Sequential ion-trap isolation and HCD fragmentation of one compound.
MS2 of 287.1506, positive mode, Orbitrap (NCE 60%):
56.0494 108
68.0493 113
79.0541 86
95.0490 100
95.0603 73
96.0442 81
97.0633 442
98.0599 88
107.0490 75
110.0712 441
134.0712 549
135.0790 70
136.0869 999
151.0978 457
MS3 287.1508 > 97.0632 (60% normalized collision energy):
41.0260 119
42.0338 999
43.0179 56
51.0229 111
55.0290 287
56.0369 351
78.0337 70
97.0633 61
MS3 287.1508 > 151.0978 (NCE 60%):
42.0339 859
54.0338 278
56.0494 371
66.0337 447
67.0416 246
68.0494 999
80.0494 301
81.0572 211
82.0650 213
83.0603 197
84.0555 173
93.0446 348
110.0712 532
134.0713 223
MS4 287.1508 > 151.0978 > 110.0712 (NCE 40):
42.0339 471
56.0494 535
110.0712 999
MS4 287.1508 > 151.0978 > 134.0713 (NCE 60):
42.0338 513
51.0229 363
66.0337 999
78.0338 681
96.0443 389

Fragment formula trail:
C15H19N4O2+ -(C11H12NO2)-> C4H7N3+
C15H19N4O2+ -(C8H8O2)-> C7H11N4+ -(C2H3N)-> C5H8N3+
C15H19N4O2+ -(C8H8O2)-> C7H11N4+ -(H3N)-> C7H8N3+
ADDUCT	[M+H]+
FORMULA	C15H18N4O2
SMILES	Cc1nc2n(n1)CC(NC(=O)COc1ccccc1)CC2
